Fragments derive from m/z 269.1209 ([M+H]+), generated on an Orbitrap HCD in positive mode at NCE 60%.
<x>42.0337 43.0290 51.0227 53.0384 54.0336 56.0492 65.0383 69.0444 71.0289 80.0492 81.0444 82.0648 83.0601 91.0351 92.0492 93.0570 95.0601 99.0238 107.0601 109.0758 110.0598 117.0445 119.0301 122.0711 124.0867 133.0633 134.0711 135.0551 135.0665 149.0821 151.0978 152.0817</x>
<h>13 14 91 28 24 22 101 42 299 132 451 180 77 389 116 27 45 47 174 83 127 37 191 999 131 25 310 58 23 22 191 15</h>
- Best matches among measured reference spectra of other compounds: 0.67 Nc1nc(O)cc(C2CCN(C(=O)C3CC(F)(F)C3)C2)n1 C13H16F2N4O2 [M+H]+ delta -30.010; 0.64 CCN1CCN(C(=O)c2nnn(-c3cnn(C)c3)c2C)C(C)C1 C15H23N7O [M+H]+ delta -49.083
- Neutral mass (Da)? 268.1136
- Give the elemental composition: C12H14F2N4O
- Peak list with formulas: 134.0711 C7H8N3+; 122.0711 C6H8N3+; 119.0301 C5H5F2O+; 91.0351 C4H5F2+; 71.0289 C4H4F+
- Please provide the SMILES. Nc1ncc2c(n1)CCN(C(=O)C1CC1C(F)F)C2
